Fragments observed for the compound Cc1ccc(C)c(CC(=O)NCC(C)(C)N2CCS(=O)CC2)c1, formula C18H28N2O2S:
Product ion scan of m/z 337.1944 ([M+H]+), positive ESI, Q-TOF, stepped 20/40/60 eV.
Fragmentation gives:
72.081 394
91.055 107
119.087 999
120.048 132
200.060 287
215.083 344
218.154 889
337.194 685
